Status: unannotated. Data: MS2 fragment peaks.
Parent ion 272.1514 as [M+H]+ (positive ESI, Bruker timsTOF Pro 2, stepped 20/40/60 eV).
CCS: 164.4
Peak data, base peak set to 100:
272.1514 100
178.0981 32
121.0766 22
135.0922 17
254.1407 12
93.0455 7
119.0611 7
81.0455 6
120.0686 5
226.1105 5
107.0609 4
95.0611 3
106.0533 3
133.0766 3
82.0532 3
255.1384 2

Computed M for [M+H]+: 272.1514 - 1.0073 = 271.1441
There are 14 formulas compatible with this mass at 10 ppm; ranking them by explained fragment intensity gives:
C14H17N5O +3.0 ppm, 98%
C11H18FN5O2 -1.2 ppm, 89%
C12H22N3O2P -3.1 ppm, 89%
C11H21N5OS -9.4 ppm, 86%
Given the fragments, C14H17N5O is the most plausible formula (+3.0 ppm; RDBE 9).
Which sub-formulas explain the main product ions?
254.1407 C14H16N5+, loss of water (H2O)
178.0981 C9H12N3O+, loss of C5H6N2
135.0922 C8H11N2+, loss of C6H7N3O
121.0766 C7H9N2+, loss of C7H9N3O
93.0455 C5H5N2+, loss of C9H13N3O
What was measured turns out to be Cc1cnc(C(=O)NCC2CCn3ccnc3C2)cn1, i.e. C14H17N5O.
